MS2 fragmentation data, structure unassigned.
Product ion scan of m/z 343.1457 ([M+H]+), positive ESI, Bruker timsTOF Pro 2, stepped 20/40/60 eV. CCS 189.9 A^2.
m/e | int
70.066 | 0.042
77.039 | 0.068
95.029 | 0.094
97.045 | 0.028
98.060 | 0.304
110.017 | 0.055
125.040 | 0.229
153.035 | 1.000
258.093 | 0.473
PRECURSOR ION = C19H20FN2O3+
FORMULA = C19H19FN2O3
SMILES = COc1cc(C(=O)Nc2ccc(CN3CCCC3=O)cc2)ccc1F
